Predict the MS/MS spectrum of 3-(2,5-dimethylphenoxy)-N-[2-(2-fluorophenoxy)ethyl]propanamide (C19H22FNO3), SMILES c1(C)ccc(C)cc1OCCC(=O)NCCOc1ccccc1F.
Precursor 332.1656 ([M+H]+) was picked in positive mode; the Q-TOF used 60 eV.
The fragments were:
70.029 ... 50
77.039 ... 227
79.055 ... 282
91.055 ... 222
95.030 ... 131
98.060 ... 123
103.055 ... 218
105.070 ... 999
109.045 ... 176
111.061 ... 43
135.081 ... 111
139.056 ... 40
CCS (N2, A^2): 185.3
